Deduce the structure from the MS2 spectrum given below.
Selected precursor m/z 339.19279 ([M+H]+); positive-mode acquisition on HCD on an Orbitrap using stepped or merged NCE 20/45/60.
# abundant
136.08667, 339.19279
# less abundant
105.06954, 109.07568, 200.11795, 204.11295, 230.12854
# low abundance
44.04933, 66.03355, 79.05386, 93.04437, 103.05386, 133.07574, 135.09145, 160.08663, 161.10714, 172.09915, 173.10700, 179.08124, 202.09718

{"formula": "C18H22N6O", "groups": "amide; aniline nitrogen; piperazine; pyrimidine", "smiles": "c1(N2CCN(C(=O)c3cc4c(nn3)CCCC4)CC2)ncncc1C"}
